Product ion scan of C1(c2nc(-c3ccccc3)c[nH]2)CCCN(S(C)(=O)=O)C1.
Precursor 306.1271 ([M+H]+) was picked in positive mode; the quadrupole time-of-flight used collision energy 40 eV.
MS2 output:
strong (>30%): 145.077 171.092 197.108 306.128
medium (5-30%): 158.085 170.085 184.100 185.107 199.115 226.135
Ion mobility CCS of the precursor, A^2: 169.8
